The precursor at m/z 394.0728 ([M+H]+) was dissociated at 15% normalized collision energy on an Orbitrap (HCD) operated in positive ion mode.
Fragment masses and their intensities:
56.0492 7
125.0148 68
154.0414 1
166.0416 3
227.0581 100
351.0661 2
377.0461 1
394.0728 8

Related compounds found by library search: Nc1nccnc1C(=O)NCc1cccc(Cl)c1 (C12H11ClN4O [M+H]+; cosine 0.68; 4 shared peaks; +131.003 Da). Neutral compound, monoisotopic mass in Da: 393.0647. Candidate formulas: C13H20Cl2F3N3OS (-0.3 ppm), C18H17Cl2N3O3 (+2.1 ppm), C19H17F2NO2S2 (-3.4 ppm), C24H12ClN3O (-3.5 ppm), C16H13ClFN5O4 (+3.9 ppm); 90 CHNOPSFCl formulas within 5 ppm. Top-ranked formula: C18H17Cl2N3O3. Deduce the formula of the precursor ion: C18H18Cl2N3O3+. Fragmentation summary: 227.0581 C10H12ClN2O2+; 166.0416 C9H9ClN+; 125.0148 C7H6Cl+; 56.0492 C3H6N+. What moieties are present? urea; carbamate; benzene ring; aryl chloride. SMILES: O=C(NCc1ccc(Cl)cc1)NCC1CN(c2ccc(Cl)cc2)C(=O)O1.
